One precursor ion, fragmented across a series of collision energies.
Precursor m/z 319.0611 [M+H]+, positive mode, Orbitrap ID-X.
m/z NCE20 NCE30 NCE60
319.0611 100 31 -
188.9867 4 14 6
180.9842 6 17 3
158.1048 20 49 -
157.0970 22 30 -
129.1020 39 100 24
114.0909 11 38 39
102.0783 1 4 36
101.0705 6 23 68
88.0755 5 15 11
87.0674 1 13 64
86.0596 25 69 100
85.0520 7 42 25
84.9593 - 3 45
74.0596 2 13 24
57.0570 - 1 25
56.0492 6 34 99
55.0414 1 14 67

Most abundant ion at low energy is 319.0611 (C13H17Cl2N2O3+); at high energy it is 86.0596 (C4H8NO+).
- Composition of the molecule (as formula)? C13H16Cl2N2O3
- Compound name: 2-(2,4-dichlorophenoxy)-N-morpholin-4-ylpropanamide
- Tentative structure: CC(Oc1ccc(Cl)cc1Cl)C(=O)NN1CCOCC1
